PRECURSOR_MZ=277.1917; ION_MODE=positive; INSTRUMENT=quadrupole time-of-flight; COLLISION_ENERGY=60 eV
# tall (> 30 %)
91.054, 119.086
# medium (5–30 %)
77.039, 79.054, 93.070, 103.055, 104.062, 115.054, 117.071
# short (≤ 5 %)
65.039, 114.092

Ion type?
[M+H]+
Calc. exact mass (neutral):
276.1838
Formula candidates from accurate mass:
C13H25FN2O3 (-1.8 ppm), C16H24N2O2 (+2.3 ppm), C14H29O3P (-3.6 ppm), C15H29ClO2 (-4.3 ppm), C11H25ClN6 (+5.4 ppm); 8 CHNOPSFCl formulas within 10 ppm
Molecular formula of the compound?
C16H24N2O2
Report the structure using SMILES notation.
Cc1ccc(C)c(CC(=O)N2CCOC(C(C)N)C2)c1
